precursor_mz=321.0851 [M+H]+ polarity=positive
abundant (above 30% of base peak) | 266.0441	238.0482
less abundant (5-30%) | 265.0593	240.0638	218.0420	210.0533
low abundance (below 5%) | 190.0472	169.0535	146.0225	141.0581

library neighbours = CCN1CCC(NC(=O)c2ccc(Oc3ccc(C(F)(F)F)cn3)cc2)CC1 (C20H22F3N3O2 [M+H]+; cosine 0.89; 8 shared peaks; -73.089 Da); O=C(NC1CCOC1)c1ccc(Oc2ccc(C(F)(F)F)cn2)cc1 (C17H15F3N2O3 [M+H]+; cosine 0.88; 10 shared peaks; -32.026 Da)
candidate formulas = C9H11F3N8S (-0.4 ppm), C12H23Cl2FO2S (-0.5 ppm), C16H11F3N2O2 (+1.8 ppm), C13H15ClF6 (+3.7 ppm), C9H14FN6O4P (-6.2 ppm); 80 CHNOPSFCl formulas within 10 ppm
formula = C16H11F3N2O2
fragments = 266.0441 C13H7F3NO2+; 265.0593 C13H8F3N2O+; 238.0482 C12H7F3NO+
smiles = c1(Oc2ccc(C(=O)NCC#C)cc2)ccc(C(F)(F)F)cn1
name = N-(prop-2-yn-1-yl)-4-{[5-(trifluoromethyl)pyridin-2-yl]oxy}benzamide
instrument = Bruker timsTOF Pro 2
collision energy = 40 eV
ccs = 177.7
